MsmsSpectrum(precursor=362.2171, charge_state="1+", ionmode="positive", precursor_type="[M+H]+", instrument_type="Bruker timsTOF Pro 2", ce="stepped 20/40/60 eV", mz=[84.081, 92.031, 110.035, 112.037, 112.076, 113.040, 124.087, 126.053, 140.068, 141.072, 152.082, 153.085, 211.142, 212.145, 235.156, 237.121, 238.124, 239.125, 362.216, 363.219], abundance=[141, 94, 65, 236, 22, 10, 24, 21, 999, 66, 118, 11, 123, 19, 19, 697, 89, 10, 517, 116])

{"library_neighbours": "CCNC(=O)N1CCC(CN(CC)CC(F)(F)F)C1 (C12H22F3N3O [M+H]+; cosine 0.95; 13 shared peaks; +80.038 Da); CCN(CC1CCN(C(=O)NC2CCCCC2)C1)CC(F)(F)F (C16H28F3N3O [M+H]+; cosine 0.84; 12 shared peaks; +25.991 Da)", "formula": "C16H26F3N5O", "smiles": "CCCn1cc(NC(=O)N2CCC(CN(CC)CC(F)(F)F)C2)cn1"}
